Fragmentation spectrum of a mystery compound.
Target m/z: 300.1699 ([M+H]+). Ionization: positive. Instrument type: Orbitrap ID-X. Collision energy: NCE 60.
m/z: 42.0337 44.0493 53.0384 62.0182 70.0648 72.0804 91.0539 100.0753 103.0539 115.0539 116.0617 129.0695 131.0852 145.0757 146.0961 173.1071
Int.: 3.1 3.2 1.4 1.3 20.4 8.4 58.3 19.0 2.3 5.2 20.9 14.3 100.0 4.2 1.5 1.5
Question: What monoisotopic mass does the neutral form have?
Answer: 299.1634
Question: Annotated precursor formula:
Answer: C17H22N3O2+
Question: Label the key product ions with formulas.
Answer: 131.0852 C10H11+; 129.0695 C10H9+; 116.0617 C9H8+; 115.0539 C9H7+; 100.0753 C5H10NO+; 91.0539 C7H7+; 72.0804 C4H10N+; 70.0648 C4H8N+
Question: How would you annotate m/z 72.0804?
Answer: C4H10N+
Question: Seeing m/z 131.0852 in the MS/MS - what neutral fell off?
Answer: C7H11N3O2
Question: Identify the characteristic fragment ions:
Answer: 100.0753 = methylene-morpholinium; 91.0539 = benzyl/tropylium
Question: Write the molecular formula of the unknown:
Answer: C17H21N3O2
Question: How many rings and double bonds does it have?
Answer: 9
Question: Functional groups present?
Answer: tertiary amine; benzene ring; morpholine
Question: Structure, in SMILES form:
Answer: c12ccc(Cc3noc(C4CN(C)CCO4)n3)cc1CCC2
